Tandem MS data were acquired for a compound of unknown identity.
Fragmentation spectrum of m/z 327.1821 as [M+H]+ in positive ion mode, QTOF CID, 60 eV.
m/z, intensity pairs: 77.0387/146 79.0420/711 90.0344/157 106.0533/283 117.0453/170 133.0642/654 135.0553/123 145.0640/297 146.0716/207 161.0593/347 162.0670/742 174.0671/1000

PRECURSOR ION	C18H23N4O2+
FRAGMENTS	174.0671 C9H8N3O+; 162.0670 C8H8N3O+; 146.0716 C8H8N3+; 133.0642 C9H9O+; 90.0344 C6H4N+; 79.0420 C5H5N+; 77.0387 C6H5+
DIAGNOSTIC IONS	77.0387 = phenyl
FORMULA	C18H22N4O2
GROUPS	amide, benzene ring
SMILES	CC(C1CC1)N(C(=O)COc1cccc(-n2cncn2)c1)C1CC1
